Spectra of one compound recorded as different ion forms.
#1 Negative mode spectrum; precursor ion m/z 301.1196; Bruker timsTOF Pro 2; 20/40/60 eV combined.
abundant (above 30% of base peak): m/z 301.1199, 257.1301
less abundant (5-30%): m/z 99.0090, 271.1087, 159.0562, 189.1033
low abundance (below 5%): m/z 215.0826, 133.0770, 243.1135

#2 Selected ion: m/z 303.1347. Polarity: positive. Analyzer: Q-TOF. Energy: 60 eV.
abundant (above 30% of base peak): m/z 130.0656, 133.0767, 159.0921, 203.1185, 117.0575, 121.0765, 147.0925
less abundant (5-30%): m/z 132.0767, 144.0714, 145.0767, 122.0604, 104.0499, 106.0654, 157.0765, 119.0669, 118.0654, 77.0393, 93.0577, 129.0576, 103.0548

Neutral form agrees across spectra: 302.1269 from 301.1196 as [M-H]-, 302.1274 from 303.1347 as [M+H]+.
{"formula": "C16H18N2O4", "fragments": "from the [M+H]+ precursor, 203.1185 C12H15N2O+; 159.0921 C10H11N2+; 133.0767 C8H9N2+; 130.0656 C9H8N+; 117.0575 C8H7N+", "smiles": "O=C(O)C1CC(=O)N(c2cccc(N3CCCCC3=O)c2)C1"}
